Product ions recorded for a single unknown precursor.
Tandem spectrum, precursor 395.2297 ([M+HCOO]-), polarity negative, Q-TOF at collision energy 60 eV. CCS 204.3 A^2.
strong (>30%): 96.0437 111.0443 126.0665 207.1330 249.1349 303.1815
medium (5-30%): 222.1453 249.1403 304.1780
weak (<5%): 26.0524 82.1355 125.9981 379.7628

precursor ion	C19H31N4O5-
formula	C18H30N4O3
rdbe	6
smiles	CCOC1CC(C(=O)NC2CCCCC2Cc2nn(C)c(=O)n2C)C1
